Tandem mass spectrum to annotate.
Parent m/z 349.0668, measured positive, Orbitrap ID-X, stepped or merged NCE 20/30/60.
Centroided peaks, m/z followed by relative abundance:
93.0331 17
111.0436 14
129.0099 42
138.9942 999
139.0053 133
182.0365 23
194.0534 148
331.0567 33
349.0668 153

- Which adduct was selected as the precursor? [M+H]+
- If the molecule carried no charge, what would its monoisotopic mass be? 348.0601
- Parent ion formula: C13H13ClF3N4O2+
- For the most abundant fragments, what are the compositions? 331.0567 C13H11ClF3N4O+; 194.0534 C6H7F3N3O+; 138.9942 C7H4ClO+
- How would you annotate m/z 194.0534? C6H7F3N3O+
- Which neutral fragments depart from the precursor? H2O (water) to 331.0567
- Formula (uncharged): C13H12ClF3N4O2
- Double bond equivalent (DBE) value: 8
- Present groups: amide; benzene ring; trifluoromethyl; aryl chloride
- What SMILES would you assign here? Cn1c(C(F)(F)F)nn(CCNC(=O)c2ccccc2Cl)c1=O
